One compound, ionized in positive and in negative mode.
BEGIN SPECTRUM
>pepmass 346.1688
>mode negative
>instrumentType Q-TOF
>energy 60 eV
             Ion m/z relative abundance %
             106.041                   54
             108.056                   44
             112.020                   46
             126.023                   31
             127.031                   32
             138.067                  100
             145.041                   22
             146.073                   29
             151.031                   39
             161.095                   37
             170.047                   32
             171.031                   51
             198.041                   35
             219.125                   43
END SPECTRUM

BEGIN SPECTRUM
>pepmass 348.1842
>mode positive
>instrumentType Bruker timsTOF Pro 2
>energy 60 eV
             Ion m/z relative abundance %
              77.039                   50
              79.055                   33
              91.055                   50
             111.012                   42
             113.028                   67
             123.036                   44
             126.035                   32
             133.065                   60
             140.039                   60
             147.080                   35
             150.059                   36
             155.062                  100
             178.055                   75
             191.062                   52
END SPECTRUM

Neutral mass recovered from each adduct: 347.1761 from 346.1688 as [M-H]-, 347.1769 from 348.1842 as [M+H]+.
1. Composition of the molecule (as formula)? C17H22FN5O2
2. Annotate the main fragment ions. from the [M-H]- precursor, 219.125 C11H15N4O-, 151.031 C7H4FN2O-, 138.067 C6H8N3O-, 108.056 C5H6N3-, 106.041 C5H4N3-
3. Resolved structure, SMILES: COCc1n[nH]c(C2CN(c3nc(OC)ccc3F)CC2C2CC2)n1
